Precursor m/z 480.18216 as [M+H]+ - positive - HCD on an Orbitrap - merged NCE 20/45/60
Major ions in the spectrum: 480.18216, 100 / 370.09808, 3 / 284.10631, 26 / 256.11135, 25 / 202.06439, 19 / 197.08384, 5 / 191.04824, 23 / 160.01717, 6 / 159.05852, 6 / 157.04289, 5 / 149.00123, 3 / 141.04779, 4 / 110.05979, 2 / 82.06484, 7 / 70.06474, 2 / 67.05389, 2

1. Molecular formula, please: C22H30ClN5O3S
2. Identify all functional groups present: amide, aniline nitrogen, sulfonamide, benzene ring, piperidine, piperazine, imidazole
3. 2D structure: CC(C)n1cnc(S(=O)(=O)N2CCC(C(=O)N3CCN(c4cccc(Cl)c4)CC3)CC2)c1
4. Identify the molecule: 1-(3-CHLOROPHENYL)-4-(1-{[1-(PROPAN-2-YL)-1H-IMIDAZOL-4-YL]SULFONYL}PIPERIDINE-4-CARBONYL)PIPERAZINE
